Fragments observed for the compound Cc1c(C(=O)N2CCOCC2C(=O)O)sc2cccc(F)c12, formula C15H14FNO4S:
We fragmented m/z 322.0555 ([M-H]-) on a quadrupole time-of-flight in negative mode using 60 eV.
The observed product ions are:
70.995 : 3%
101.038 : 2%
119.030 : 15%
133.045 : 8%
145.011 : 19% [C9H5S-]
164.010 : 23% [C9H5FS-]
165.018 : 100% [C9H6FS-]
